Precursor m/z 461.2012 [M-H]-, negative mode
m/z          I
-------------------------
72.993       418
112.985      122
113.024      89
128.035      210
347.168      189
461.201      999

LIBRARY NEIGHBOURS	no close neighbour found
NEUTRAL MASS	462.2101
CANDIDATE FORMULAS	C28H31ClN2O2 (+2.3 ppm), C21H34O11 (-3.5 ppm), C21H25F3N8O (-4.0 ppm), C25H35ClN2O2S (-5.0 ppm); 102 CHNOPSFCl formulas within 5 ppm
FORMULA	C21H34O11
FRAGMENTS	347.168 C16H27O8-; 113.024 C5H5O3-
INSTRUMENT	Orbitrap ID-X
COLLISION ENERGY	NCE 20
